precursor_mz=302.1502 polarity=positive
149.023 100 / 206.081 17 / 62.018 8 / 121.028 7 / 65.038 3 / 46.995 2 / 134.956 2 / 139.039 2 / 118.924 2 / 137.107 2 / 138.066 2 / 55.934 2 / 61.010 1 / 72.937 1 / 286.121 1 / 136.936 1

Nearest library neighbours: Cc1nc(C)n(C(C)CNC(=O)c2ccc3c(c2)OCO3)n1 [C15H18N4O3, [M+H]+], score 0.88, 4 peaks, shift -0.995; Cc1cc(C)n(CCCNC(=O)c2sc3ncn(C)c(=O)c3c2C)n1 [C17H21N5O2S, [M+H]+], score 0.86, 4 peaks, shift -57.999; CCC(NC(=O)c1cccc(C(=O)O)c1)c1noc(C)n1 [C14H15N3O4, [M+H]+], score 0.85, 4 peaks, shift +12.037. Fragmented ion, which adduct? [M+H]+. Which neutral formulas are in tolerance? C16H19N3O3 (+0.9 ppm), C9H19N9OS (-1.3 ppm), C13H23ClF3NO (+3.0 ppm), C14H24NO4P (-4.6 ppm); 15 CHNOPSFCl formulas within 5 ppm. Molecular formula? C16H19N3O3. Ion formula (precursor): C16H20N3O3+. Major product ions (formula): 206.081 C11H12NO3+; 149.023 C8H5O3+; 121.028 C7H5O2+. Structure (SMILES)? Cc1cc(C)n(CC(C)NC(=O)c2ccc3c(c2)OCO3)n1. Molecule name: N-[2-(3,5-dimethyl-1H-pyrazol-1-yl)-1-methylethyl]-1,3-benzodioxole-5-carboxamide. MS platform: Orbitrap ID-X. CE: NCE 60%.
